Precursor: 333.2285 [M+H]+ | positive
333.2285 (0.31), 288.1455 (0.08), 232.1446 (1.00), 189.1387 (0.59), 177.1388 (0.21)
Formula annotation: C18H28N4O2. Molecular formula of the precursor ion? C18H29N4O2+. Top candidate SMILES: CC1CCN(c2ccc(CNC(=O)N3CCC(O)CC3)cn2)CC1. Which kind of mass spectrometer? Orbitrap ID-X. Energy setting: 30% (normalized).
